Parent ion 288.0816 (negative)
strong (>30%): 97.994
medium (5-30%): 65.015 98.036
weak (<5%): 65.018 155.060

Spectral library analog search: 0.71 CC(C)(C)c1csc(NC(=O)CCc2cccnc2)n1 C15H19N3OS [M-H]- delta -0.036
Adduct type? [M-H]-
neutral_monoisotopic_mass: 289.0885
Candidate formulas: C9H18F2NO5P (-0.7 ppm), C14H15N3O2S (+1.3 ppm), C9H15F4N3OS (+5.8 ppm), C8H17F2N3O4S (-6.6 ppm), C10H15N3O7 (-7.3 ppm); 42 CHNOPSFCl formulas within 10 ppm
Which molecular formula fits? C14H15N3O2S
Predicted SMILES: CC(=O)NCC(=O)Nc1nc(Cc2ccccc2)cs1
Instrument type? Bruker timsTOF Pro 2
Which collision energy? 60 eV
Collision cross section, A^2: 174.3
